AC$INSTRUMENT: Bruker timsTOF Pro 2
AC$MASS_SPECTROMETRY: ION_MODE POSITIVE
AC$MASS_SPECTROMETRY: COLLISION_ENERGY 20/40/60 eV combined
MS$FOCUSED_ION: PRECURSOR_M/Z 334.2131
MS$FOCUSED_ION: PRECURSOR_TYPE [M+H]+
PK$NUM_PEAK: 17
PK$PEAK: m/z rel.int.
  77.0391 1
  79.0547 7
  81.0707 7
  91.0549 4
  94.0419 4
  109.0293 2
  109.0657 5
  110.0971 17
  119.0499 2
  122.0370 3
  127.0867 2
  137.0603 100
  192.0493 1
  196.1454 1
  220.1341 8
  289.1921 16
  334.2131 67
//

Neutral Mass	333.2052
Precursor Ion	C18H28N3O3+
Fragments	289.1921 C17H25N2O2+, 137.0603 C8H9O2+, 110.0971 C7H12N+
Neutral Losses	CH3NO (formamide (or NH3 + CO)) to 289.1921
Formula	C18H27N3O3
Rdbe	7
Groups	amide; tertiary amine; piperidine; pyrrolidine; furan
Smiles	CC(C)c1occc1C(=O)N1CCC(N2CCCC2C(N)=O)CC1
Name	1-{1-[2-(propan-2-yl)furan-3-carbonyl]piperidin-4-yl}pyrrolidine-2-carboxamide
